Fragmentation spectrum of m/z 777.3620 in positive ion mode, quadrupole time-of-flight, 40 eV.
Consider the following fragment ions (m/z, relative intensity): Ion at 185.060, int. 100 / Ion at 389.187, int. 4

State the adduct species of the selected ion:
[2M+H]+
If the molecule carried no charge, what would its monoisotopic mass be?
388.1787
What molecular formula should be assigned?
C24H24N2O3
Major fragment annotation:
389.187 C24H25N2O3+, 185.060 C12H9O2+
Name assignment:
4-methoxy-N-[(1-methyl-5-oxo-2-phenylpyrrolidin-3-yl)methyl]naphthalene-1-carboxamide
Top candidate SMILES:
COc1ccc(C(=O)NCC2CC(=O)N(C)C2c2ccccc2)c2ccccc12
